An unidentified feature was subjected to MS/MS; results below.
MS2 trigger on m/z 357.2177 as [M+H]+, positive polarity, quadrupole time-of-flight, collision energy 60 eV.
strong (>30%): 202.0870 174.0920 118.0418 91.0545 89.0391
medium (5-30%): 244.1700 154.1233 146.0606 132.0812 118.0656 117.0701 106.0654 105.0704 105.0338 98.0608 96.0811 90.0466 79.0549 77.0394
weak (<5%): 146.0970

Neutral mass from [M+H]+: 357.2177 - 1.0073 = 356.2104 Da.
Against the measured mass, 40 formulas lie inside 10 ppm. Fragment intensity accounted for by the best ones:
C21H28N2O3 +1.2 ppm, 98%
C16H29ClN6O +3.6 ppm, 84%
C15H29N6O2P +4.1 ppm, 84%
C17H24N8O +8.7 ppm, 82%
Final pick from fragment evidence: C21H28N2O3, at +1.2 ppm, RDBE 9.
What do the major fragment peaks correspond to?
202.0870 C12H12NO2+, loss of C9H17NO
174.0920 C11H12NO+, loss of C10H17NO2
118.0418 C8H6O+, loss of C13H23N2O2
91.0545 C7H7+, loss of C14H22N2O3; benzyl/tropylium
89.0391 C7H5+, loss of C14H24N2O3
Answer: 1-[(4-{1-methyl-8-oxa-2-azaspiro[4.5]decane-2-carbonyl}phenyl)methyl]pyrrolidin-2-one; C21H28N2O3; C1(C)N(C(=O)c2ccc(CN3CCCC3=O)cc2)CCC12CCOCC2
